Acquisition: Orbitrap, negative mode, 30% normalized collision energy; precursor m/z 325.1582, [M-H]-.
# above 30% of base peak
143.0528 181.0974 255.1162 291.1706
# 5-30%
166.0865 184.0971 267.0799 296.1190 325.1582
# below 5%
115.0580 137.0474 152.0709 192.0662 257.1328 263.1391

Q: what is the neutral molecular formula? C16H26N2O3S. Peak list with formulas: 291.1706 C16H23N2O3-, 255.1162 C12H19N2O2S-, 143.0528 C7H11OS-. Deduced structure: C(C(=O)NC1CCCCC1)N1C(=O)C(CC)SC(CC)C1=O. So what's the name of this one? N-cyclohexyl-2-(2,6-diethyl-3,5-dioxothiomorpholin-4-yl)acetamide.
